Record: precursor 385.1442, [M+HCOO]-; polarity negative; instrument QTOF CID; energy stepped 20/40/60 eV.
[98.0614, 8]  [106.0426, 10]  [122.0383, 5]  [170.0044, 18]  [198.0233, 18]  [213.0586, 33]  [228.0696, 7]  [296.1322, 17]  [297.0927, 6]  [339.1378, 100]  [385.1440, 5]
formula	C16H24N2O4S
precursor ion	C17H25N2O6S-
rdbe	6
name	(3S,4S)-4-methyl-1-[3-methyl-4-(propan-2-yloxy)benzenesulfonyl]pyrrolidine-3-carboxamide
smiles	Cc1cc(S(=O)(=O)N2CC(C)C(C(N)=O)C2)ccc1OC(C)C
